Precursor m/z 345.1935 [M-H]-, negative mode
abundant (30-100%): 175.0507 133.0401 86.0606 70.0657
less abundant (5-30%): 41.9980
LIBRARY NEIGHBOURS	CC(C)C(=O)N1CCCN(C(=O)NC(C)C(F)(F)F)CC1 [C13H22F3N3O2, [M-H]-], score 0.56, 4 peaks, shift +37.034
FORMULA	C18H26N4O3
FRAGMENTS	133.0401 C7H5N2O-; 86.0606 C4H8NO-; 70.0657 C4H8N-
RDBE	8
SMILES	CC(=O)Nc1cccc(NC(=O)N2CCCN(C(=O)C(C)C)CC2)c1
INSTRUMENT	Orbitrap ID-X
COLLISION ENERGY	NCE 60%
